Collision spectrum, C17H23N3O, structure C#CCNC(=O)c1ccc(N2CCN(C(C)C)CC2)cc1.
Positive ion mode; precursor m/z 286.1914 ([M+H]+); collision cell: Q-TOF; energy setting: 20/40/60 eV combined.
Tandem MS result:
286.1920 999
244.1449 277
201.1028 396
189.1027 95
175.0869 51
173.1076 30
163.1234 133
146.0608 69
145.0769 62
120.0812 289
119.0730 143
118.0656 97
117.0577 32
103.0546 29
91.0543 36
77.0385 31
CCS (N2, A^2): 181.6
